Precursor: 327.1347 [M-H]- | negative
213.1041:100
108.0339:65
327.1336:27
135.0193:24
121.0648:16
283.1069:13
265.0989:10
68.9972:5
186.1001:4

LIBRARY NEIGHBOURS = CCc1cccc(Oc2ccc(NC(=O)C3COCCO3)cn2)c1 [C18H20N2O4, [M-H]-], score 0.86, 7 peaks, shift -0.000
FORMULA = C18H20N2O4
GROUPS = amide, benzene ring, pyridine
SMILES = Cc1ccc(Oc2ccc(NC(=O)C3COCCO3)cn2)cc1C
NAME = N-[6-(3,4-dimethylphenoxy)pyridin-3-yl]-1,4-dioxane-2-carboxamide
INSTRUMENT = Bruker timsTOF Pro 2
COLLISION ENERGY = 40 eV
CCS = 191.8
